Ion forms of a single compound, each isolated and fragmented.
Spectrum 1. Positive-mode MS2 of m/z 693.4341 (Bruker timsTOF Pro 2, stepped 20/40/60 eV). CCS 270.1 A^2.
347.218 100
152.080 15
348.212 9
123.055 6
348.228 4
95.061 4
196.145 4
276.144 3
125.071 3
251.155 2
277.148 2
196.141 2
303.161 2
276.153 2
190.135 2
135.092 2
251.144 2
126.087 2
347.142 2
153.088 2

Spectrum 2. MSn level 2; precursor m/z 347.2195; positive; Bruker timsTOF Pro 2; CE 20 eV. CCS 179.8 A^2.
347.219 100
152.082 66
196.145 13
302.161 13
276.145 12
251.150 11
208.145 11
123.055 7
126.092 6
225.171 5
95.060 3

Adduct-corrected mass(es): 346.2134 from 693.4341 as [2M+H]+; 346.2122 from 347.2195 as [M+H]+.
Question: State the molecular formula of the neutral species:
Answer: C17H26N6O2
Question: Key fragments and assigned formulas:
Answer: from the [M+H]+ precursor, 302.161 C15H20N5O2+, 276.145 C13H18N5O2+, 251.150 C12H19N4O2+, 196.145 C10H18N3O+, 152.082 C7H10N3O+
Question: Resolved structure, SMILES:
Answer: CCN1CCOC(CNC(=O)Cc2nc[nH]c2C)C1c1ccnn1C
